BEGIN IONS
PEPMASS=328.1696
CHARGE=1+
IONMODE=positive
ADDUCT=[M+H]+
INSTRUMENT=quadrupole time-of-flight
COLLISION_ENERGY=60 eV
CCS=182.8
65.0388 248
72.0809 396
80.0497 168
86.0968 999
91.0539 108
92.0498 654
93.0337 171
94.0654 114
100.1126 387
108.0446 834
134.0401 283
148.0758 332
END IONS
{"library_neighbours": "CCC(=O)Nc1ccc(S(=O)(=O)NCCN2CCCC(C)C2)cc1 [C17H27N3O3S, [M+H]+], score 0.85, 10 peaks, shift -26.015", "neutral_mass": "327.1617", "formula": "C15H25N3O3S", "precursor_ion": "C15H26N3O3S+", "fragments": "148.0758 C9H10NO+, 100.1126 C6H14N+, 92.0498 C6H6N+, 86.0968 C5H12N+, 72.0809 C4H10N+", "rdbe": "5", "groups": "amide; tertiary amine; sulfonamide; benzene ring", "smiles": "CCC(=O)Nc1ccc(S(=O)(=O)NCCN(CC)CC)cc1"}
